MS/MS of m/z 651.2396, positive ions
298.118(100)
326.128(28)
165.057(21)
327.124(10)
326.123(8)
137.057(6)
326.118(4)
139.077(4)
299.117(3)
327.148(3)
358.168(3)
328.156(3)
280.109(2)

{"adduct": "[2M+H]+", "neutral_mass": "325.1175", "formula": "C16H15N5O3", "fragments": "326.123 C16H16N5O3+; 139.077 C8H11O2+", "groups": "amide, methoxy, benzene ring", "smiles": "COc1cc(OC)cc(C(=O)Nc2cccc(-c3nnn[nH]3)c2)c1", "name": "3,5-dimethoxy-N-[3-(1H-1,2,3,4-tetrazol-5-yl)phenyl]benzamide", "instrument": "Bruker timsTOF Pro 2", "collision_energy": "40 eV", "ccs": "251.1"}
